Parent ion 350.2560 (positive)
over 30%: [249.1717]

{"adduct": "[M+H]+", "candidate_formulas": "C17H36ClN3O2 (-2.5 ppm), C18H31N5O2 (+2.7 ppm), C17H35NO6 (+6.5 ppm), C15H35N5O2S (-6.9 ppm), C13H29F2N9 (-7.7 ppm); 11 CHNOPSFCl formulas within 10 ppm", "formula": "C18H31N5O2", "fragments": "249.1717 C13H21N4O+", "name": "1-({[(3,5-dimethyl-1H-pyrazol-4-yl)carbamoyl]methyl}amino)-N,N-diethylcyclohexane-1-carboxamide", "smiles": "CCN(CC)C(=O)C1(NCC(=O)Nc2c(C)n[nH]c2C)CCCCC1", "instrument": "Bruker timsTOF Pro 2", "collision_energy": "20 eV", "ccs": "186.8"}
